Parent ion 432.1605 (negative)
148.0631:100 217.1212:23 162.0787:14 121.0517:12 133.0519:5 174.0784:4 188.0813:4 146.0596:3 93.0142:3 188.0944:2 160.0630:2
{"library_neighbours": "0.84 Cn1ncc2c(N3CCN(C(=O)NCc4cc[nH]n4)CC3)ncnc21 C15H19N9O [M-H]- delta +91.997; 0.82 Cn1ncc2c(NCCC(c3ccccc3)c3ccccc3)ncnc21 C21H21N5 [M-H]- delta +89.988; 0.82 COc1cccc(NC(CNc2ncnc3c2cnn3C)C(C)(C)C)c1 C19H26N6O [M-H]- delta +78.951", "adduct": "[M+HCOO]-", "candidate_formulas": "C13H31ClN5O2PS (-0.4 ppm), C18H19F2N7O (+1.0 ppm), C12H21N9O6 (+2.1 ppm); 93 CHNOPSFCl formulas within 10 ppm", "formula": "C18H19F2N7O", "smiles": "Cn1ncc2c(N3CCN(C(=O)NCc4ccc(F)cc4F)CC3)ncnc21", "instrument": "Bruker timsTOF Pro 2", "collision_energy": "60 eV", "ccs": "202.8"}
